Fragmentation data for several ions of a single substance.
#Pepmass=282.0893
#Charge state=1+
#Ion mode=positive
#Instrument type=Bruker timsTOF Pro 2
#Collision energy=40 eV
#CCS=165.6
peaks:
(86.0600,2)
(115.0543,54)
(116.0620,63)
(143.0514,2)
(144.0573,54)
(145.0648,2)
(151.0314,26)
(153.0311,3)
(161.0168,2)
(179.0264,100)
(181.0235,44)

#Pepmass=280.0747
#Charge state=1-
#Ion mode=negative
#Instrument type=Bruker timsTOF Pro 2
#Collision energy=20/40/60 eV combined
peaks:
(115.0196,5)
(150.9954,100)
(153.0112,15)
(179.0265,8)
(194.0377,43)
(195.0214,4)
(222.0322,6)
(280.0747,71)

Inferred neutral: 281.0820 from 282.0893 as [M+H]+, 281.0820 from 280.0747 as [M-H]-
1. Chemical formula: C14H16ClNO3
2. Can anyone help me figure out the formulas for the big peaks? from the [M-H]- precursor, 222.0322 C11H9ClNO2-; 194.0377 C10H9ClNO-; 179.0265 C10H8ClO-; 153.0112 C8H6ClO-; 150.9954 C8H4ClO-
3. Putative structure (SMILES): CC(NC(=O)C(C)(C)O)c1cc2cc(Cl)ccc2o1
4. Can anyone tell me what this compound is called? N-[1-(5-chloro-1-benzofuran-2-yl)ethyl]-2-hydroxy-2-methylpropanamide
